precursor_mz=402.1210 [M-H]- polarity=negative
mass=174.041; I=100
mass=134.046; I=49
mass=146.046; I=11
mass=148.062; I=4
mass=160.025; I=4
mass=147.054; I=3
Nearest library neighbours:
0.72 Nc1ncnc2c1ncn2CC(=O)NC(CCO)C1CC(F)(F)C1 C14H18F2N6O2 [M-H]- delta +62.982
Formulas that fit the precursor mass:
C21H17N5O4 (+0.6 ppm), C18H26FNO4S2 (-1.1 ppm), C19H22N3O5P (-3.5 ppm); 75 CHNOPSFCl formulas within 5 ppm
From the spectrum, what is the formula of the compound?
C21H17N5O4
Candidate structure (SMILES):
O=C(O)Cn1cnc2c(NC(=O)OC(c3ccccc3)c3ccccc3)ncnc21
Instrument:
Orbitrap ID-X
Energy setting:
NCE 30
